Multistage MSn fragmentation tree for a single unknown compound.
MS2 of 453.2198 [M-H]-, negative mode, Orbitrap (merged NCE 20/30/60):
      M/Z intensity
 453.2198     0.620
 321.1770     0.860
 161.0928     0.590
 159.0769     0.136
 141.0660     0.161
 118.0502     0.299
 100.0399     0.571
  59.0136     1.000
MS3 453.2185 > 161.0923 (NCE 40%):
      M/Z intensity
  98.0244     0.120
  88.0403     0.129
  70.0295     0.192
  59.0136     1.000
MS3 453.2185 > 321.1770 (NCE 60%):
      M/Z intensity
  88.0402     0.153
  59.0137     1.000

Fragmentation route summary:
C17H33N4O10- -(C11H20N2O7)-> C6H13N2O3-
C17H33N4O10- -(C5H8O4)-> C12H25N4O6-
Q: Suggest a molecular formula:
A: C17H34N4O10
Q: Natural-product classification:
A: Carbohydrates; Polyols; Amino cyclitols
Q: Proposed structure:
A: NCC1OC(OC2C(N)CC(N)C(O)C2OC2OC(CO)C(O)C2O)C(N)C(O)C1O
Q: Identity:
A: ribostamycin
Q: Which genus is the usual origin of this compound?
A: Streptomyces
